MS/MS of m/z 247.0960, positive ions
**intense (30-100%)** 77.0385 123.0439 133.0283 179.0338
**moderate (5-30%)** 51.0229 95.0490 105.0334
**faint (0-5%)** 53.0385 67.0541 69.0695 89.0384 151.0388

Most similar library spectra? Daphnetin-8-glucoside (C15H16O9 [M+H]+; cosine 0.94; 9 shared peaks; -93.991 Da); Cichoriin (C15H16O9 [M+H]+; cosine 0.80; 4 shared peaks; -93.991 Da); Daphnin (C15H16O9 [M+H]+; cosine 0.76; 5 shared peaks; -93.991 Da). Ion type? [M+H]+. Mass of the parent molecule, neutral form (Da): 246.0892. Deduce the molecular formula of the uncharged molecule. C14H14O4. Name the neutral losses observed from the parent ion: C5H8 (isoprene (C5H8)) to 179.0338. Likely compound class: Phenylpropanoids and polyketides > Coumarins and derivatives. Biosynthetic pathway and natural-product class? Shikimates and Phenylpropanoids; Coumarins. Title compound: Prenyletin. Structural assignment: CC(C)=CCOc1cc2oc(=O)ccc2cc1O. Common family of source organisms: Asteraceae. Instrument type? Orbitrap ID-X, MSn scans merged into one pseudo-MS2. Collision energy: NCE 15/20/40/60 merged.
